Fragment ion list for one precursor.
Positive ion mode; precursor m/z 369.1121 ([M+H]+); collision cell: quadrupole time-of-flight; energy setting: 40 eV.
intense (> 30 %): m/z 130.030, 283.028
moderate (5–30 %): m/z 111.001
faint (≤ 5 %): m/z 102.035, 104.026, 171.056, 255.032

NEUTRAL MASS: 368.1040
FRAGMENTS: 283.028 C15H8ClN2O2+, 130.030 C8H4NO+, 111.001 C6H4Cl+, 102.035 C7H4N+
FORMULA: C19H17ClN4O2
SMILES: NC1CCN(C(=O)c2ccccc2-c2nc(-c3cccc(Cl)c3)no2)C1
